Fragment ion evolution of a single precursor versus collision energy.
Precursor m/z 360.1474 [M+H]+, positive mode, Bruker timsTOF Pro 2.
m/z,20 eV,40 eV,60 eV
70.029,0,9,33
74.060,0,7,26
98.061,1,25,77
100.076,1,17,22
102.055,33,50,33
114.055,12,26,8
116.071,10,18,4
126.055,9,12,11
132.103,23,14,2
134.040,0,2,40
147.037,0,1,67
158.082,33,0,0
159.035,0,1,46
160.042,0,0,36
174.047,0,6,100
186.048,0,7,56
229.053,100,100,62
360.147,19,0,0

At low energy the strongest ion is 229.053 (C11H6FN4O+), but at high energy 174.047 (C9H5FN3+) outgrows it.
fragments: 229.053 C11H6FN4O+; 186.048 C10H5FN3+; 174.047 C9H5FN3+; 159.035 C9H4FN2+; 158.082 C7H12NO3+; 132.103 C6H14NO2+; 126.055 C6H8NO2+; 116.071 C5H10NO2+
formula: C17H18FN5O3
smiles: C1C(COC)OCCN1C(=O)Nc1ccn(-c2cccc(F)c2C#N)n1
name: N-[1-(2-cyano-3-fluorophenyl)-1H-pyrazol-3-yl]-2-(methoxymethyl)morpholine-4-carboxamide
